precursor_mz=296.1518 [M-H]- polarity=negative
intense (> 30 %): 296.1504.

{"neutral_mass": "297.1590", "candidate_formulas": "C16H19N5O (+0.4 ppm), C13H28FNOS2 (-1.9 ppm), C16H27NS2 (+2.0 ppm), C8H23N7O3S (+2.6 ppm), C13H20FN5O2 (-3.5 ppm); 9 CHNOPSFCl formulas within 5 ppm", "formula": "C16H19N5O", "precursor_ion": "C16H18N5O-", "instrument": "Orbitrap ID-X", "collision_energy": "20% (normalized)"}
